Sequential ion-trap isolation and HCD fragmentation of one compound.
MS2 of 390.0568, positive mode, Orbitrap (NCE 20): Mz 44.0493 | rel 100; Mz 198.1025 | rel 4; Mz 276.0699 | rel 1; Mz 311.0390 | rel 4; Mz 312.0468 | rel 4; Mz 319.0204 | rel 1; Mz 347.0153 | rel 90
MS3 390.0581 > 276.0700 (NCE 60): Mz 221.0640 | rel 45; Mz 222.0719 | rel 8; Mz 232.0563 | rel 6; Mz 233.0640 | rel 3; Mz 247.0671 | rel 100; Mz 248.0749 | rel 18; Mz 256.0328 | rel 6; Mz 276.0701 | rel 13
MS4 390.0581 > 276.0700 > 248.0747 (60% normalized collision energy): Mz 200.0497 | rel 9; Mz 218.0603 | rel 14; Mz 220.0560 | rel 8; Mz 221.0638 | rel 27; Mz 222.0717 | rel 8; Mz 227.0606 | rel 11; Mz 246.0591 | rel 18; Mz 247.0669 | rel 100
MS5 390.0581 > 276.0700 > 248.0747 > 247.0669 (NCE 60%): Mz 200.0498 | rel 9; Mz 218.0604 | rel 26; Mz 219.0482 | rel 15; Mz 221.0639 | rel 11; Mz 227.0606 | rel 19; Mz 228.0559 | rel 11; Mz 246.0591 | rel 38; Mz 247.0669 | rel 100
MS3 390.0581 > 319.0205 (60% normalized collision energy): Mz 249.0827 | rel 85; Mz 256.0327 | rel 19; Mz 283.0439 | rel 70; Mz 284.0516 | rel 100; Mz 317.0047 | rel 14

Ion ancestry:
C19H15Cl2FN3O+ -(C3H5NO)-> C16H10Cl2FN2+
adduct: [M+H]+
formula: C19H14Cl2FN3O
class: Harmala alkaloids
name: Cipargamin
smiles: C12(NC(C)Cc3c1[nH]c1cc(Cl)c(F)cc31)C(=O)Nc1ccc(Cl)cc12
